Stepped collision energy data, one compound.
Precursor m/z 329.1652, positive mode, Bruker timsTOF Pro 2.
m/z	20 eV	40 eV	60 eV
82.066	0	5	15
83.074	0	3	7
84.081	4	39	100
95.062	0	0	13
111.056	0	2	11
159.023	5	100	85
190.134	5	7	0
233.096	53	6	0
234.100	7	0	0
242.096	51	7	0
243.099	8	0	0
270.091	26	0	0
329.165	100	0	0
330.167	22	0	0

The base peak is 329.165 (C14H25N4O3S+) when the collision energy is low and 84.081 (C5H10N+) when it is high.
Ionization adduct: [M+H]+. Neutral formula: C14H24N4O3S. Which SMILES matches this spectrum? c1(C)[nH]nc(C)c1S(=O)(=O)N1CCCC(C(=O)N(C)CC)C1.
